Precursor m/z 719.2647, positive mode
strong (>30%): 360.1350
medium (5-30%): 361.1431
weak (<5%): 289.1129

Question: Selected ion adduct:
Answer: [2M+H]+
Question: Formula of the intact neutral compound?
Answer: C18H18FN3O4
Question: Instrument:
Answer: Bruker timsTOF Pro 2
Question: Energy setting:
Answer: 40 eV
Question: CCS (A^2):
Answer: 247.9
